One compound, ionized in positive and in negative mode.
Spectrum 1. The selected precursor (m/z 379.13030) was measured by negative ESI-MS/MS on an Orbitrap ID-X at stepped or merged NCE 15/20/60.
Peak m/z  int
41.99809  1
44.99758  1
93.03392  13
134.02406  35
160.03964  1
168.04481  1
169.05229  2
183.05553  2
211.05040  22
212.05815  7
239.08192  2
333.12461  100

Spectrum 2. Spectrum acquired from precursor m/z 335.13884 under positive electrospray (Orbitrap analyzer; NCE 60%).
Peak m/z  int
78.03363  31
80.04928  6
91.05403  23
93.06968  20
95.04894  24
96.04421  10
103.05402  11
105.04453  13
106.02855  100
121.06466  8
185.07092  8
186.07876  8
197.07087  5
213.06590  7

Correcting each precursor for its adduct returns 334.1321 from 379.13030 as [M+HCOO]-; 334.1316 from 335.13884 as [M+H]+.
formula: C20H18N2O3
fragments: from the [M+H]+ precursor, 106.02855 C6H4NO+, 95.04894 C6H7O+, 93.06968 C7H9+, 91.05403 C7H7+, 78.03363 C5H4N+
smiles: O=C(Nc1cccc(OCCOc2ccccc2)c1)c1cccnc1
name: N-[3-(2-phenoxyethoxy)phenyl]nicotinamide
